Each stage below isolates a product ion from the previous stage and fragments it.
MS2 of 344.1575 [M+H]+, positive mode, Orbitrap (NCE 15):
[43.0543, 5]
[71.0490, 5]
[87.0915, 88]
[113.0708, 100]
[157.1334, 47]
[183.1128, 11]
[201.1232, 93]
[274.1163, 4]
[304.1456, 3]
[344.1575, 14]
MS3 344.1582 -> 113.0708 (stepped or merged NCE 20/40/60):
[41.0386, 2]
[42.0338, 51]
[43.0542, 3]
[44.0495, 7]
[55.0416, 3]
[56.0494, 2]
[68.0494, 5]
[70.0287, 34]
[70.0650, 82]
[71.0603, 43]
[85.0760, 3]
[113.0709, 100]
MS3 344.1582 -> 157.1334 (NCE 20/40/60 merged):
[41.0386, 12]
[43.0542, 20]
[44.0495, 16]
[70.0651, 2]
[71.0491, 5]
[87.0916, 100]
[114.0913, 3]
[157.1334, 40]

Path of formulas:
C16H21F3N3O2+ -(C11H12F3NO)-> C5H9N2O+
C16H21F3N3O2+ -(C8H4F3NO)-> C8H17N2O+
- Deduce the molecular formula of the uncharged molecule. C16H20F3N3O2
- Which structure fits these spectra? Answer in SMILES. CC(C)C(=O)N1CCN(C(=O)Nc2ccccc2C(F)(F)F)CC1
